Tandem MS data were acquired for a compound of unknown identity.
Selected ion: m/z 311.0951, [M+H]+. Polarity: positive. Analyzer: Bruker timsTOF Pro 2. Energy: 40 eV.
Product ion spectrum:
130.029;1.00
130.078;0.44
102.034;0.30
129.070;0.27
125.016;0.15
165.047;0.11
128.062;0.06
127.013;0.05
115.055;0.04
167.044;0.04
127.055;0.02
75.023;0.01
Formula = C18H15ClN2O
Rdbe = 12
Smiles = N#Cc1cccc(C(=O)N2CCCC2c2ccc(Cl)cc2)c1
